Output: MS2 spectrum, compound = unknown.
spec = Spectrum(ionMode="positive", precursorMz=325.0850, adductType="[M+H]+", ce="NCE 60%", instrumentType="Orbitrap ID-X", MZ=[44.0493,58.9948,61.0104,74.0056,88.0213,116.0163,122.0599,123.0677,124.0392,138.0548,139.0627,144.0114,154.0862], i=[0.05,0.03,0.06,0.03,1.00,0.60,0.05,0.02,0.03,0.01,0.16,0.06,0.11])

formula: C14H16N2O5S
smiles: COc1ccc(NC(=O)CN2C(=O)CSCC2=O)c(OC)c1
